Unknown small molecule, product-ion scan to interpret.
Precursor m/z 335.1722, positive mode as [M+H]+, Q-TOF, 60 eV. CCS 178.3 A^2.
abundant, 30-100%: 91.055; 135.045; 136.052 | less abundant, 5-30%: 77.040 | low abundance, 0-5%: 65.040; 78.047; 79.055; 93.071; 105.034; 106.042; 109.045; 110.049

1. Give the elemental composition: C16H22N4O4
2. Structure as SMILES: COCCn1ccc(NC(=O)NCc2cccc(OC)c2OC)n1
